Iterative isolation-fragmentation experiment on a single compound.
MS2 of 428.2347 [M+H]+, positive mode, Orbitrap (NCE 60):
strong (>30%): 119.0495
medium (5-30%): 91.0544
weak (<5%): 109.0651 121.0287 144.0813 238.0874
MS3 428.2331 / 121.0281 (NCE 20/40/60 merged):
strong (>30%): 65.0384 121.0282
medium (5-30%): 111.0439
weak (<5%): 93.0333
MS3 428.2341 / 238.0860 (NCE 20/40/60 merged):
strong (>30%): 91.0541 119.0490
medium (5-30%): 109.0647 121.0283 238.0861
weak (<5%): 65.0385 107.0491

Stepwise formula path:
C27H30N3O2+, minus C12H18N2 gives C15H12NO2+
Q: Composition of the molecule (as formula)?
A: C27H29N3O2
Q: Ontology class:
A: Anilides
Q: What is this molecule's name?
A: Mozavaptan
Q: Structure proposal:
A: Cc1ccccc1C(=O)Nc1ccc(C(=O)N2CCCC(N(C)C)c3ccccc32)cc1
